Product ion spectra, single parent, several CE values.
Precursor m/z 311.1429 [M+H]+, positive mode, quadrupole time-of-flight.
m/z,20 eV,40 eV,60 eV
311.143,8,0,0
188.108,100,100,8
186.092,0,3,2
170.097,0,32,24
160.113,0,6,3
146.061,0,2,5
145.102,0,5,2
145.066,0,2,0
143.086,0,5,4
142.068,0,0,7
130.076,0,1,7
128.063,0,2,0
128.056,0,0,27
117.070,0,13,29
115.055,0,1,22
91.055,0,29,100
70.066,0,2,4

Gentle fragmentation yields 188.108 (C12H14NO+) as the main ion, while stronger fragmentation makes 91.055 (C7H7+) the main ion.
Fragments: 188.108 C12H14NO+; 170.097 C12H12N+; 117.070 C9H9+; 115.055 C9H7+; 91.055 C7H7+
Formula: C15H22N2O3S
Smiles: CS(=O)(=O)CCNC(=O)N1CCCC1Cc1ccccc1
